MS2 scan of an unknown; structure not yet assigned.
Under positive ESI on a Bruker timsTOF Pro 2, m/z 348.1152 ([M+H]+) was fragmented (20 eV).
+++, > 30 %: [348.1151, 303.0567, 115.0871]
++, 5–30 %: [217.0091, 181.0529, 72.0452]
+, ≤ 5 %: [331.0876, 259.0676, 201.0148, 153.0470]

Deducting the [M+H]+ adduct from the precursor gives 348.1152 - 1.0073 = 347.1079 Da.
Of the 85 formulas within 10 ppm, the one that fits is C14H22ClN3O3S (+2.5 ppm, RDBE 5).
Fragment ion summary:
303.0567 C12H16ClN2O3S+, loss of dimethylamine or ethylamine (C2H7N)
217.0091 C9H10ClO2S+, loss of C5H13N3O
115.0871 C5H11N2O+, loss of C9H12ClNO2S
72.0452 C3H6NO+, loss of C11H17ClN2O2S
The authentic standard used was 1-{2-[2-chloro-5-(propan-2-yl)benzenesulfonamido]ethyl}-3,3-dimethylurea, C14H22ClN3O3S, SMILES CC(C)c1ccc(Cl)c(S(=O)(=O)NCCNC(=O)N(C)C)c1.
